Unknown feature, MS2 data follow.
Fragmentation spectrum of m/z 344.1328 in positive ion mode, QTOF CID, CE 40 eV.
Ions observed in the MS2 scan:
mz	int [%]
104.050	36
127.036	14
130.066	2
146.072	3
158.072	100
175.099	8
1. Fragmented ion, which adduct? [M+H]+
2. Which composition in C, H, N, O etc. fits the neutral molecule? C17H15F2N5O
3. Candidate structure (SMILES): O=C(NCc1nc(-c2ccccc2)n[nH]1)NCc1cc(F)ccc1F
